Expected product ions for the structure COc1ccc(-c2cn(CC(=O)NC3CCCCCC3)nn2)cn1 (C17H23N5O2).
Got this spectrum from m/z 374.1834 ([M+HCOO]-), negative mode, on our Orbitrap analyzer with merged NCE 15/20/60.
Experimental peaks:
44.998 469
97.041 29
132.033 176
132.046 23
145.041 287
146.049 85
188.047 21
204.078 28
285.148 127
300.172 503
328.178 999
